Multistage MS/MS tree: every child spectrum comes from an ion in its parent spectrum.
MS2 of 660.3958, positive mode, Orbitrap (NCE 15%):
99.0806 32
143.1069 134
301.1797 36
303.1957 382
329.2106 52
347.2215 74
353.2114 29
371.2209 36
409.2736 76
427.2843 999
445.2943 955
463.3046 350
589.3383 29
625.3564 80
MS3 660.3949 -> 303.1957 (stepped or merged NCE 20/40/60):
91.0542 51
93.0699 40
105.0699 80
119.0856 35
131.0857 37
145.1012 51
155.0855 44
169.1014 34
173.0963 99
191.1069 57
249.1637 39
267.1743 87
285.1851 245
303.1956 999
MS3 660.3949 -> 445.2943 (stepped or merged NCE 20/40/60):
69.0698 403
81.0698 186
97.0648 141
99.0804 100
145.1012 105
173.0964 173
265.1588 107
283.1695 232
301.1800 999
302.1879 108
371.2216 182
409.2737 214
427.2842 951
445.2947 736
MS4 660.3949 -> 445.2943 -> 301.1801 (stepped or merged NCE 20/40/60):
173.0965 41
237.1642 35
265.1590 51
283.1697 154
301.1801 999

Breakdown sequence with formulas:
C33H58NO12+ -(C14H31NO9)-> C19H27O3+
C33H58NO12+ -(C6H17NO7)-> C27H41O5+ -(C8H16O2)-> C19H25O3+
What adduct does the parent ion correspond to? [M+NH4]+. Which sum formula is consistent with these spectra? C33H54O12. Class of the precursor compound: Steroids and steroid derivatives / Bile acids, alcohols and derivatives. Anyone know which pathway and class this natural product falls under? Terpenoids; Steroids; Ecdysteroids. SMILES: CC(C)(CCC(O)C(C)(O)C1CCC2(O)C3=CC(=O)C4CC(O)C(O)CC4(C)C3CCC12C)OC1OC(CO)C(O)C(O)C1O.
